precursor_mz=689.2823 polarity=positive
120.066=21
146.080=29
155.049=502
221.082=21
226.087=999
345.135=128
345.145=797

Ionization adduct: [2M+H]+. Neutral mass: 344.1372. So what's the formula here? C18H20N2O5. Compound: 3-methoxy-2-{3-[(naphthalen-2-yl)formamido]propanamido}propanoic acid. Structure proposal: COCC(NC(=O)CCNC(=O)c1ccc2ccccc2c1)C(=O)O. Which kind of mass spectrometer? Bruker timsTOF Pro 2. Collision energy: stepped 20/40/60 eV. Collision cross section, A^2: 238.2.
